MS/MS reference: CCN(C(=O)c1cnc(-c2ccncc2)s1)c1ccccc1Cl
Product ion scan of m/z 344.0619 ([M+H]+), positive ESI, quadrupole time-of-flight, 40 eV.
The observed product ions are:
strong (>30%): 105.045 162.025 [C8H6N2S+] 163.033 [C8H7N2S+] 280.054 [C15H10N3OS+] 316.031 [C15H11ClN3OS+] 344.062 [C17H15ClN3OS+]
medium (5-30%): 123.014 154.042 [C8H9ClN+] 161.018 [C8H5N2S+] 177.061 188.028 [C9H6N3S+] 189.012 [C9H5N2OS+] 190.056 266.075 [C15H12N3S+] 287.028
weak (<5%): 79.042 [C5H5N+]
Collision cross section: 183.2
